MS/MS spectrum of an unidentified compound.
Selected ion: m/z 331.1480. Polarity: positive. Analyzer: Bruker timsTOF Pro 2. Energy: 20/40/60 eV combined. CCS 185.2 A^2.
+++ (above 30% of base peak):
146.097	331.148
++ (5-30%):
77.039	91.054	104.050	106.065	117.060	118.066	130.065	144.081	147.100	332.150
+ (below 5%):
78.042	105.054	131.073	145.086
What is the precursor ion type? [M+H]+. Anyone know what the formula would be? C18H22N2O2S. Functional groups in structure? aniline nitrogen; benzene ring; pyrrolidine. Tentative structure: CCS(=O)(=O)c1ccc(NC2CCN(c3ccccc3)C2)cc1.
